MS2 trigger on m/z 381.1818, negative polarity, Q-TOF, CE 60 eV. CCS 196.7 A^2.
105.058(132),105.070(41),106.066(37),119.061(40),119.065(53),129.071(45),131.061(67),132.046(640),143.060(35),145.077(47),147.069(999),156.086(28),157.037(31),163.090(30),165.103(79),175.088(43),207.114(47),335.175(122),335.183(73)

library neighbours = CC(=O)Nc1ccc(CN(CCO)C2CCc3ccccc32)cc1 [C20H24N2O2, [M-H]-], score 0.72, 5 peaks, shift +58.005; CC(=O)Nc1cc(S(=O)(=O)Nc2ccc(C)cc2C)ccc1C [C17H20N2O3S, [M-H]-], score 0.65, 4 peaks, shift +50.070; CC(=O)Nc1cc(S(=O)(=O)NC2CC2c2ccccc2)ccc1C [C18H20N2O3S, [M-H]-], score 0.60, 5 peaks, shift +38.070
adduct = [M+HCOO]-
candidate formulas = C21H24N2O2 (-0.5 ppm), C13H26ClFN6O (-1.4 ppm), C14H24N8S (-2.6 ppm), C14H29N2O5P (+6.5 ppm), C16H30FO4P (-8.9 ppm); 29 CHNOPSFCl formulas within 10 ppm
formula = C21H24N2O2
neutral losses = CH2O2 (formic acid from the adduct) to 335.175
smiles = CC(=O)Nc1cccc(CN2CCOC3(CCc4ccccc43)C2)c1
